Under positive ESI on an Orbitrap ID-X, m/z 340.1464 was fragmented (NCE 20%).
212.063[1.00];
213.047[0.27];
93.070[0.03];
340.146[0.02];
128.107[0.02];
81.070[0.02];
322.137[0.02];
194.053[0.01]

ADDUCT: [M+H]+
FORMULA: C16H19F2N3O3
FRAGMENTS: 212.063 C9H8F2N3O+
SMILES: O=C(NC1(CCO)CCOCC1)c1cccc2[nH]c(C(F)F)nc12
NAME: 2-(difluoromethyl)-N-[4-(2-hydroxyethyl)oxan-4-yl]-1H-1,3-benzodiazole-4-carboxamide
